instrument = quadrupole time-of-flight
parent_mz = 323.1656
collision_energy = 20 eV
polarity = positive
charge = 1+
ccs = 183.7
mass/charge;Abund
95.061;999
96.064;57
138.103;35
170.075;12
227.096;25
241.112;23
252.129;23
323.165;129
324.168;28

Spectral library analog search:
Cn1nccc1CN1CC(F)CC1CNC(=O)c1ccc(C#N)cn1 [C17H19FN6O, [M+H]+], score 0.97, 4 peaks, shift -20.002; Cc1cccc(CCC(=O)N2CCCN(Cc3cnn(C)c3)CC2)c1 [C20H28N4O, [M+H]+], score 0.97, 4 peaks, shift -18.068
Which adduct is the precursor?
[M+H]+
Mass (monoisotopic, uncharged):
322.1576
Formula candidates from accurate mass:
C14H28ClN2O2P (+2.0 ppm), C14H22N6OS (+2.3 ppm), C11H26N6OS2 (-8.2 ppm), C16H22F4O2 (+8.5 ppm); 35 CHNOPSFCl formulas within 10 ppm
Molecular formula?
C14H22N6OS
Report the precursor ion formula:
C14H23N6OS+
Proper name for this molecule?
2-{methyl[(1-methyl-1H-pyrazol-4-yl)methyl]amino}-N-[5-(2-methylpropyl)-1,3,4-thiadiazol-2-yl]acetamide
Write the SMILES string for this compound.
CC(C)Cc1nnc(NC(=O)CN(C)Cc2cnn(C)c2)s1
